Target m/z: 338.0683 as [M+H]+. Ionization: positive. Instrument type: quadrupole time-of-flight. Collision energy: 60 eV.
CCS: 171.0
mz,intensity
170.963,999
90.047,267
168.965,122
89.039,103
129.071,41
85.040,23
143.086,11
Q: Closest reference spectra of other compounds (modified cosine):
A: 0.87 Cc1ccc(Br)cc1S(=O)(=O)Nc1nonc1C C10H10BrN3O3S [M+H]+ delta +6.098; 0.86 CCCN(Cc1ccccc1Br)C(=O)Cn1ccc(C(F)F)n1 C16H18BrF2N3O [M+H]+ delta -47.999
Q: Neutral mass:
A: 337.0596
Q: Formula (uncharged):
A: C13H14F3NO4S
Q: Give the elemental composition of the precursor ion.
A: C13H15F3NO4S+
Q: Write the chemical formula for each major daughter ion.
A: 90.047 C7H6+; 89.039 C7H5+
Q: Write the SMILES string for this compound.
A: Cc1ccc(S(=O)(=O)NC2CC(C(=O)O)C2)cc1C(F)(F)F
Q: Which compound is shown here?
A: 3-[4-methyl-3-(trifluoromethyl)benzenesulfonamido]cyclobutane-1-carboxylic acid
